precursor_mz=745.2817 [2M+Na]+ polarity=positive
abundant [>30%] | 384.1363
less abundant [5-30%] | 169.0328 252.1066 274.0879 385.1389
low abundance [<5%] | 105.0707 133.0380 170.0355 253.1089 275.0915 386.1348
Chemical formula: C18H23N3O3S. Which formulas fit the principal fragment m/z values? 274.0879 C13H17NNaO2S+. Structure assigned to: N-[1-(5-cyclopropyl-1,2,4-oxadiazol-3-yl)cyclopentyl]-3,4-dimethylbenzene-1-sulfonamide. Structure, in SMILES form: Cc1ccc(S(=O)(=O)NC2(c3noc(C4CC4)n3)CCCC2)cc1C. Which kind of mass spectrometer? Bruker timsTOF Pro 2. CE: 60 eV. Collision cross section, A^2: 276.3.
